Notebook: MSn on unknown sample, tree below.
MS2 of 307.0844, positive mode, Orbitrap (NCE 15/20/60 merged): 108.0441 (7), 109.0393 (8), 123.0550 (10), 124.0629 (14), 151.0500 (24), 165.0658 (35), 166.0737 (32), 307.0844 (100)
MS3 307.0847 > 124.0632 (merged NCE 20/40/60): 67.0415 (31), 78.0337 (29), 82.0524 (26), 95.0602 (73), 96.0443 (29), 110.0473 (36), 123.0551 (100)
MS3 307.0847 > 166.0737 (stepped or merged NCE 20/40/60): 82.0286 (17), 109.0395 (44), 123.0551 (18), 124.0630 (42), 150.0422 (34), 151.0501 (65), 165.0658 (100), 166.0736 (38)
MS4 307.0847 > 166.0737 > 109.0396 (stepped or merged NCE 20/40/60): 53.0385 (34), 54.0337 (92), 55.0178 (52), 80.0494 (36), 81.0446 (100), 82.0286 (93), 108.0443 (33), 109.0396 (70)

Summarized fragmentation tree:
C15H16ClN2O3+ -(C9H8ClO2)-> C6H8N2O+
C15H16ClN2O3+ -(C7H6ClO)-> C8H10N2O2+ -(C3H5O)-> C5H5N2O+
Q: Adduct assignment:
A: [M+H]+
Q: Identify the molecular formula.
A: C15H15ClN2O3
Q: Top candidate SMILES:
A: COc1ccc(NC(=O)COc2ccc(Cl)cc2C)cn1
